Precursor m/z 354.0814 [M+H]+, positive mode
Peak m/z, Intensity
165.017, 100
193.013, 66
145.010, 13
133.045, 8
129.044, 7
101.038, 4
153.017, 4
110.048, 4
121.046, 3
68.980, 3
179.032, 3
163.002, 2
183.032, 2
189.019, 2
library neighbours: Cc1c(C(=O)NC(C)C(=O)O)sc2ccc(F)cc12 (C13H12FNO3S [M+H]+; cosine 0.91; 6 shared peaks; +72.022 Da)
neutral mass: 353.0733
candidate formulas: C16H16FNO5S (+2.3 ppm), C10H14F6N3O2P (+3.8 ppm), C14H13ClF5N3 (+6.5 ppm); 112 CHNOPSFCl formulas within 10 ppm
formula: C16H16FNO5S
smiles: COCc1c(C(=O)N2CCOCC2C(=O)O)sc2cccc(F)c12
name: 4-[4-fluoro-3-(methoxymethyl)-1-benzothiophene-2-carbonyl]morpholine-3-carboxylic acid
instrument: Bruker timsTOF Pro 2
collision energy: 60 eV
ccs: 172.8
